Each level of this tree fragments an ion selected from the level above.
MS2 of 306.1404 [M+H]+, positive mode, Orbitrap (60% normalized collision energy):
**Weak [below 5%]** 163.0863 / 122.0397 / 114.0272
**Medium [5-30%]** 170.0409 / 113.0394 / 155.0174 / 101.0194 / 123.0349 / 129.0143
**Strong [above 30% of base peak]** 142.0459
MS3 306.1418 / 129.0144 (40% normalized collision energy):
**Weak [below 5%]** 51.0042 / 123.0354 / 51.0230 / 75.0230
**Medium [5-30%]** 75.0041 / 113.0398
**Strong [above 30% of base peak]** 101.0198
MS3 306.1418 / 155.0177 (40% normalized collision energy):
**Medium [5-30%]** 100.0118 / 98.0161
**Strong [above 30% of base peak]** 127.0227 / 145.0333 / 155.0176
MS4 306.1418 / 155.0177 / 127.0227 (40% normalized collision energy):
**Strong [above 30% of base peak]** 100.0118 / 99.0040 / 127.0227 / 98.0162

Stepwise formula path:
C16H18F2N3O+, minus C9H15N2 gives C7H3F2NO+, minus CO gives C6H3F2N+
Formula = C16H17F2N3O
Smiles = CN(C(=O)c1c2c(nn1C)CCCC2)c1cc(F)ccc1F
